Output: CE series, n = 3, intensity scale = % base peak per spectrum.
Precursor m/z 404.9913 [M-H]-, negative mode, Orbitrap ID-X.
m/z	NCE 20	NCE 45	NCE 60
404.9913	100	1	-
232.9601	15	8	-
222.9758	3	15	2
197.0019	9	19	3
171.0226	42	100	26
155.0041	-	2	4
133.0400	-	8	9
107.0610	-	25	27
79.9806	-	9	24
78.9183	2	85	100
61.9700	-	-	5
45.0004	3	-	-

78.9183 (Br-) becomes the base peak at high energy, while 404.9913 (C17H14BrN2O3S-) holds that role at low energy.
Q: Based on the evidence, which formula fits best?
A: C17H15BrN2O3S
Q: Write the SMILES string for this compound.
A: NS(=O)(=O)c1cccc(NC(=O)C2C3Cc4c(Br)cccc4C32)c1
